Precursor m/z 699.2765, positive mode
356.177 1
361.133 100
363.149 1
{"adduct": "[2M+Na]+", "formula": "C20H19FN2O2", "instrument": "Bruker timsTOF Pro 2", "collision_energy": "20 eV", "ccs": "262.3"}
